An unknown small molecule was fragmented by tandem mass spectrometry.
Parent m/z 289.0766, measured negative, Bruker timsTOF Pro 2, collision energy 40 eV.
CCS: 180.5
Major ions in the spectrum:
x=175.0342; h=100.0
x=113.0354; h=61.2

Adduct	[M-H]-
Formula	C13H14N4O2S
Smiles	CNC(=O)CNC(=O)Nc1cc(-c2ccccc2)ns1
